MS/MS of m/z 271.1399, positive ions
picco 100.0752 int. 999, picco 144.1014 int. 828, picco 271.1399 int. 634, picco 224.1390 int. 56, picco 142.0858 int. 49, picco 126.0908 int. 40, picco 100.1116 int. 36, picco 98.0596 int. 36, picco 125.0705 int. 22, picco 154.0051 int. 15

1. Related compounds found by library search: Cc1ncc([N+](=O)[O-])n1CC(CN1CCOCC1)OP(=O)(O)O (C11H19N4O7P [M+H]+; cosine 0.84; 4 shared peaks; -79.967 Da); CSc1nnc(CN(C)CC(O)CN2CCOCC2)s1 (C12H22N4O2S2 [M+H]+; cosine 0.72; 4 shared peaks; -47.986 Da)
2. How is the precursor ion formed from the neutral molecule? [M+H]+
3. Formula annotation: C11H18N4O4
4. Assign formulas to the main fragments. 224.1390 C11H18N3O2+; 144.1014 C7H14NO2+; 142.0858 C7H12NO2+; 126.0908 C7H12NO+; 100.0752 C5H10NO+
5. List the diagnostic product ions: 100.0752 = methylene-morpholinium
6. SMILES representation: Cc1ncc([N+](=O)[O-])n1CC(O)CN1CCOCC1
7. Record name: Morinidazole (R enantiomer)
8. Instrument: Orbitrap ID-X
9. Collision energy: NCE 20%
